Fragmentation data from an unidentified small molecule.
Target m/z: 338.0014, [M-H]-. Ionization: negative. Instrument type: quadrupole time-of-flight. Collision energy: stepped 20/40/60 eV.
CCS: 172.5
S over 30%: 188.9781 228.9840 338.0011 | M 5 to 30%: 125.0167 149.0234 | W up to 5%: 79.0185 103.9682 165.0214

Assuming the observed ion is [M-H]-, M is 338.0014 + 1.0073 = 339.0087 Da.
A 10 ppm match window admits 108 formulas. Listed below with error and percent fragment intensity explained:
C13H7ClF5NO2 +0.4 ppm, 100%
C12H7F5NO3P +0.9 ppm, 100%
C13H10ClN3O4S +1.8 ppm, 100%
C11H9N5O4S2 -2.7 ppm, 100%
Equally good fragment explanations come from C13H10ClN3O4S and C11H9N5O4S2. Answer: C13H10ClN3O4S, with +1.8 ppm error and RDBE 10.
Fragment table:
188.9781 C7H6ClO2S-, loss of C6H3N3O2
125.0167 C7H6Cl-, loss of C6H3N3O4S
Cleavage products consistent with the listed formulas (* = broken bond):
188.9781 *S(=O)(=O)c1cccc(Cl)c1C
125.0167 *c1cccc(Cl)c1C
Spectrum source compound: Cc1c(Cl)cccc1S(=O)(=O)Nc1nnc(-c2ccco2)o1, C13H10ClN3O4S.
